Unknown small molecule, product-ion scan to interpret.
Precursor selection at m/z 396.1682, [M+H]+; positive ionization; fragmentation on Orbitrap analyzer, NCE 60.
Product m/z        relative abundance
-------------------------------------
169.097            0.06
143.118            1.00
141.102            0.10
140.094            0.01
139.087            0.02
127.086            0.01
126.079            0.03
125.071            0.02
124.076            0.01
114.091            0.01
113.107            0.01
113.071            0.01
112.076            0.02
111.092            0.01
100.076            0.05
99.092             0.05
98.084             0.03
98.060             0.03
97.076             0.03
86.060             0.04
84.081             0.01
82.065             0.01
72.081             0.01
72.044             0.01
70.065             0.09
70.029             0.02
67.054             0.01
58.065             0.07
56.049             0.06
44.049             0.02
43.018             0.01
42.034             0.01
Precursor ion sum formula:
C19H27ClN3O4+
Are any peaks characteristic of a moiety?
100.076 = methylene-morpholinium
Formula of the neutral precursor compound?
C19H26ClN3O4
Annotation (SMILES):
c1c(Cl)ccc(OCC2CCCO2)c1NC(=O)N1CCN2CCOCC2C1
